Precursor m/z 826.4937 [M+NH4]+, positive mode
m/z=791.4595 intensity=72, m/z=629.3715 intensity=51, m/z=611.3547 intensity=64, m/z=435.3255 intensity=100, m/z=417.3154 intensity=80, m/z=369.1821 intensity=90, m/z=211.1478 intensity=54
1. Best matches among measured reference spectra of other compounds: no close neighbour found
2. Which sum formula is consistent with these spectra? C43H68O14
3. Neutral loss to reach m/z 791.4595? H5NO
4. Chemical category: Prenol lipids / Terpene glycosides
5. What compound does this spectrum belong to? Gymnemic acid II
6. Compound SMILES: C12CCC3(C)C(CC=C4C5CC(C)(C)C(OC(=O)C(C)CC)C(O)C5(COC(C)=O)C(O)CC43C)C1(C)CCC(OC1OC(C(=O)O)C(O)C(O)C1O)C2(C)CO
7. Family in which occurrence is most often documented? Apocynaceae
8. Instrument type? Orbitrap ID-X
9. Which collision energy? NCE 15%
